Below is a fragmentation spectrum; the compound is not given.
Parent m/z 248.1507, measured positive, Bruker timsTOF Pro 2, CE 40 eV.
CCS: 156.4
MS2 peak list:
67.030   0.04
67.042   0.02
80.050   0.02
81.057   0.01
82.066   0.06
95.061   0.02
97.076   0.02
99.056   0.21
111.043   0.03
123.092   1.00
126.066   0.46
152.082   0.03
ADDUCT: [M+H]+
FORMULA: C12H17N5O
GROUPS: methoxy, aniline nitrogen, pyrazole, pyrimidine
SMILES: COc1cc(NC(C)c2cn(C)nc2C)ncn1
